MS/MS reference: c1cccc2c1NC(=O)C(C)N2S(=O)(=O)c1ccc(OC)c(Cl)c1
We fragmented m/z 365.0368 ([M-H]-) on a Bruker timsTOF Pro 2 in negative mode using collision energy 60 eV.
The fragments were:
111.001 = 100 = C6H4Cl-,
125.987 = 5,
130.053 = 4,
131.061 = 24 = C8H7N2-,
141.982 = 5,
159.056 = 35 = C9H7N2O-,
204.973 = 2 = C7H6ClO3S-
